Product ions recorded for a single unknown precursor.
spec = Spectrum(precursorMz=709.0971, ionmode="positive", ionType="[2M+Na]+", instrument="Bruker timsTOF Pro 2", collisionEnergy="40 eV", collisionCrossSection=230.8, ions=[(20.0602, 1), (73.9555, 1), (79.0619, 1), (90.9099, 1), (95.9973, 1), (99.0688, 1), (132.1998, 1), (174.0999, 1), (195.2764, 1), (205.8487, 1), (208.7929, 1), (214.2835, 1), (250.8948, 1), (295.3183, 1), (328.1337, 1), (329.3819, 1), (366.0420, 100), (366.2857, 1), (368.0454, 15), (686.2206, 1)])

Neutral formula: C17H11ClFN3O2. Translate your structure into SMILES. O=C(Nc1cccc(Oc2cccnn2)c1)c1cc(Cl)ccc1F.
